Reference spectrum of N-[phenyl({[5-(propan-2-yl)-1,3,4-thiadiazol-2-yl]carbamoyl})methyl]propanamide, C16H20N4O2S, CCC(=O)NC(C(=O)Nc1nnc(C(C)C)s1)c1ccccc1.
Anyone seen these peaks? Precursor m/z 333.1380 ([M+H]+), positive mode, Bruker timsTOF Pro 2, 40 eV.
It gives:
- big peaks, above 30% of base peak: 106.066 [C7H8N+] 144.060 [C5H10N3S+]
- mid-size peaks, 5-30%: 75.001 102.037 127.033 [C5H7N2S+] 232.091 [C12H14N3S+]
CCS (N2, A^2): 183.4
